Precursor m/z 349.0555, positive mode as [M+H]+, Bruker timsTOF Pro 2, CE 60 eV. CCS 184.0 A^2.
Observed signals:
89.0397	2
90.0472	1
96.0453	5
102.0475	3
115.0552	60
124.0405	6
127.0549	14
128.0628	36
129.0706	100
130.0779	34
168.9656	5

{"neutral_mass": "348.0473", "precursor_ion": "C16H18BrN2O2+", "fragments": "129.0706 C10H9+; 128.0628 C10H8+; 115.0552 C9H7+", "formula": "C16H17BrN2O2", "rdbe": "9", "groups": "amide; benzene ring; aryl bromide", "name": "2-ethyl-N-[(1r,3r)-3-(4-bromophenyl)cyclobutyl]-1,3-oxazole-4-carboxamide", "smiles": "CCc1nc(C(=O)NC2CC(c3ccc(Br)cc3)C2)co1"}
